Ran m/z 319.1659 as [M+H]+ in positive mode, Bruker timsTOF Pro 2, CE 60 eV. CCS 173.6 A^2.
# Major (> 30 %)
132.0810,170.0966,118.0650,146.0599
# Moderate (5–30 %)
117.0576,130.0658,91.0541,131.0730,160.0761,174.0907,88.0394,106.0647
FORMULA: C17H22N2O4
GROUPS: carboxylic acid, amide, lactam, benzene ring
SMILES: CN(CCC(=O)O)C(=O)CCCN1C(=O)CCc2ccccc21
NAME: 3-[N-methyl-4-(2-oxo-1,2,3,4-tetrahydroquinolin-1-yl)butanamido]propanoic acid
